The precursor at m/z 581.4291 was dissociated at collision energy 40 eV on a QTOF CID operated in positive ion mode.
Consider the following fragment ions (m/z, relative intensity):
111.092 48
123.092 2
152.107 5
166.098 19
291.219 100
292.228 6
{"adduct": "[2M+H]+", "formula": "C16H26N4O", "smiles": "CCc1nn(C)cc1CNC(=O)N1CCCC(C2CC2)C1"}
